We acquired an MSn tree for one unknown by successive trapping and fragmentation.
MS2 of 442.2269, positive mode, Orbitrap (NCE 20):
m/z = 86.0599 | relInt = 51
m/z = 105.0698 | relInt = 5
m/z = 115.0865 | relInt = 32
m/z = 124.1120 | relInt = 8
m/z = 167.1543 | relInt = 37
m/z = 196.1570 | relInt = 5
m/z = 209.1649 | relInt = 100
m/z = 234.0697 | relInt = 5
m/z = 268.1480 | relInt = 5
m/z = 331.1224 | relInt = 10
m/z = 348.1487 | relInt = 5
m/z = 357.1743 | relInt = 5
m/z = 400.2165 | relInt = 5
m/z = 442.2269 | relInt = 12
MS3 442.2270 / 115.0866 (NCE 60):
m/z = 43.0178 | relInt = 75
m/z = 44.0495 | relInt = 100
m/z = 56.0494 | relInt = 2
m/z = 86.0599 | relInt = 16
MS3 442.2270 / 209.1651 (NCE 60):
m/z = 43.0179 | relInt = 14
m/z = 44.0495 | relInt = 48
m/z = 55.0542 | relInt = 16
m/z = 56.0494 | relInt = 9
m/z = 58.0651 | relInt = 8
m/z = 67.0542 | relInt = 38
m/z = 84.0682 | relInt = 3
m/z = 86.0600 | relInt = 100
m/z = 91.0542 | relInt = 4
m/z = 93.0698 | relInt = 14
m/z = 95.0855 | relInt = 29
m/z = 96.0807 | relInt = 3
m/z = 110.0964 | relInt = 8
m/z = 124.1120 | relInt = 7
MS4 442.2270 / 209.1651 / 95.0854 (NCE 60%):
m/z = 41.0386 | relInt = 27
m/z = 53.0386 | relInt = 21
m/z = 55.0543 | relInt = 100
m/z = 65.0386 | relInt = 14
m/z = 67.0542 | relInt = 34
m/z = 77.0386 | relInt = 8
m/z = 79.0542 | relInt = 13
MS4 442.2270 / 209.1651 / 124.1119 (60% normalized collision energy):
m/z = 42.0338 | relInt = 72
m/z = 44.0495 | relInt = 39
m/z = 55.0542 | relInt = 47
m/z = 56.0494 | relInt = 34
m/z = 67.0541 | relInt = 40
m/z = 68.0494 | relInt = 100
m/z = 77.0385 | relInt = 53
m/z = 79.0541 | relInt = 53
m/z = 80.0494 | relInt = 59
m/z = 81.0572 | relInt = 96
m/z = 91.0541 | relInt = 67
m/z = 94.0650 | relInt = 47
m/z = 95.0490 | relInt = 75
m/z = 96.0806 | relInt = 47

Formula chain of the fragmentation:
C23H32N5O2S+, minus C18H21N3OS gives C5H11N2O+
C23H32N5O2S+, minus C11H11N3OS gives C12H21N2O+, minus C5H10N2O gives C7H11+
C23H32N5O2S+, minus C11H11N3OS gives C12H21N2O+, minus C4H7NO gives C8H14N+
adduct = [M+H]+
formula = C23H31N5O2S
smiles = CC(=O)N1CCN(Cc2nnc(C(=O)NCc3ccc(C)cc3)s2)CC12CCCCC2
